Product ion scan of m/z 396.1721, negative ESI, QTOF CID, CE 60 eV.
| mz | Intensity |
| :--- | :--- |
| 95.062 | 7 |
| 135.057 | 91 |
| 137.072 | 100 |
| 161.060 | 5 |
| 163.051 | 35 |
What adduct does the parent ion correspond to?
[M-H]-
neutral_monoisotopic_mass:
397.1790
Possible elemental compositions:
C25H23N3O2 (+0.9 ppm), C16H29ClF5NO2 (-3.3 ppm), C12H25F2N9O2S (-6.6 ppm), C13H29ClN7O3P (+9.0 ppm), C15H27N9S2 (-9.3 ppm); 85 CHNOPSFCl formulas within 10 ppm
Molecular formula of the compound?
C25H23N3O2
Q: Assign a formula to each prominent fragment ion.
163.051 C8H7N2O2-; 137.072 C7H9N2O-; 135.057 C7H7N2O-
Connectivity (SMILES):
Cc1nc(C)c(CC(=O)NC(c2ccccc2)c2cccc3ccccc23)c(=O)[nH]1
What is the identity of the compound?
2-(2,4-dimethyl-6-oxo-1,6-dihydropyrimidin-5-yl)-N-[(naphthalen-1-yl)(phenyl)methyl]acetamide
